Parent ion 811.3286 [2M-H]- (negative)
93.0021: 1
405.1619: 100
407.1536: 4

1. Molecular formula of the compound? C19H26N4O4S
2. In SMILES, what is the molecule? CCS(=O)(=O)Nc1ccc(NC(=O)C2CCOC2c2ccnn2C(C)C)cc1
3. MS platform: Bruker timsTOF Pro 2
4. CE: 40 eV
5. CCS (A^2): 282.0
